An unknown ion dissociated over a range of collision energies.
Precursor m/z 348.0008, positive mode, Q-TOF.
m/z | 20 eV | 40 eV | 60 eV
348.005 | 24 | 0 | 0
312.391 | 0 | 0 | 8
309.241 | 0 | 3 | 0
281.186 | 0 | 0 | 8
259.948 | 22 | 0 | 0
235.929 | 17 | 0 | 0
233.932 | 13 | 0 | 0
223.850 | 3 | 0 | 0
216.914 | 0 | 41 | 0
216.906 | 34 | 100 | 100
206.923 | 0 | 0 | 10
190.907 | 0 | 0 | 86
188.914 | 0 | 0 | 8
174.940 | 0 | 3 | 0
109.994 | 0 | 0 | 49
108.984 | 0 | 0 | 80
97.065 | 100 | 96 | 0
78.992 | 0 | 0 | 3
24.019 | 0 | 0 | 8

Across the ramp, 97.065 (C6H9O+) is the base peak at the low end and 216.906 (C7H3BrClO+) at the high end.
Q: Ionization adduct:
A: [M+H]+
Q: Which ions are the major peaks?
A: 259.948 C9H8BrClNO+; 233.932 C7H6BrClNO+; 216.906 C7H3BrClO+; 109.994 C6H3Cl+; 108.984 C6H2Cl+; 97.065 C6H9O+
Q: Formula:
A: C13H15BrClNO3
Q: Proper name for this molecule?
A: 4-bromo-2-chloro-N-[(3-hydroxy-2-methyloxolan-3-yl)methyl]benzamide
Q: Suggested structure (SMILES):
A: CC1OCCC1(O)CNC(=O)c1ccc(Br)cc1Cl
